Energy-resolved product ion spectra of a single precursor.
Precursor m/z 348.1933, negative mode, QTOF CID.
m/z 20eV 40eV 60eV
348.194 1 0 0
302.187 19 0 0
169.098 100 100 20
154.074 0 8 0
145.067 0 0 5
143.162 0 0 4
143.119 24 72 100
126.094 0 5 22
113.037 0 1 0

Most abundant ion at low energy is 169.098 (C8H13N2O2-); at high energy it is 143.119 (C7H15N2O-).
1. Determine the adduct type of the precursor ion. [M+HCOO]-
2. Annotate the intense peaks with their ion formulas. 302.187 C17H24N3O2-; 169.098 C8H13N2O2-; 143.119 C7H15N2O-; 126.094 C7H12NO-
3. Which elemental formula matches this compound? C17H25N3O2
4. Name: N-(butan-2-yl)-2-{[(2-phenylcyclopropyl)carbamoyl]amino}propanamide
5. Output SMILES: CCC(C)NC(=O)C(C)NC(=O)NC1CC1c1ccccc1
